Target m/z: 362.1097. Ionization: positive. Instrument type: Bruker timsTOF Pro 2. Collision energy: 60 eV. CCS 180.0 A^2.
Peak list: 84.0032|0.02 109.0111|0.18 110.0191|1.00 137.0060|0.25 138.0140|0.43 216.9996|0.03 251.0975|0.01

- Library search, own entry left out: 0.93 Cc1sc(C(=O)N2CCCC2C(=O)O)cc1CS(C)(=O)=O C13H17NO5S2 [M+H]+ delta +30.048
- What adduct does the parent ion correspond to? [M+H]+
- Molecular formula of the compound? C15H23NO5S2
- Top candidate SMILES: COCCC1COCCN1C(=O)c1cc(CS(C)(=O)=O)c(C)s1
